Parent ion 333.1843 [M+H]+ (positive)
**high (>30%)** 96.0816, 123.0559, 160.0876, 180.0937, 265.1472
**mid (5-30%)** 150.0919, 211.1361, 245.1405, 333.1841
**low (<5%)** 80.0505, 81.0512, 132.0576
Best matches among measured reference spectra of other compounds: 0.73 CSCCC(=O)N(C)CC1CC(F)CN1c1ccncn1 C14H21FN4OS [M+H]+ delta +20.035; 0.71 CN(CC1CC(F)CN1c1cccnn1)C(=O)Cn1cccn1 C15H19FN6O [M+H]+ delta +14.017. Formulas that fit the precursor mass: C15H26ClFN4O (-2.7 ppm), C16H21FN6O (+2.8 ppm), C10H23F3N6O3 (-4.1 ppm), C13H27F3N2O2S (+7.5 ppm), C18H30ClFS (+8.9 ppm); 34 CHNOPSFCl formulas within 10 ppm. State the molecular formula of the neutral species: C16H21FN6O. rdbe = 9. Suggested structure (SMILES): CN(CC1CC(F)CN1c1cccnn1)C(=O)CCn1cccn1. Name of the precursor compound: N-{[(2S,4S)-4-fluoro-1-(pyridazin-3-yl)pyrrolidin-2-yl]methyl}-N-methyl-3-(1H-pyrazol-1-yl)propanamide. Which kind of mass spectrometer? Bruker timsTOF Pro 2. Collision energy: stepped 20/40/60 eV. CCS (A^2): 171.4.
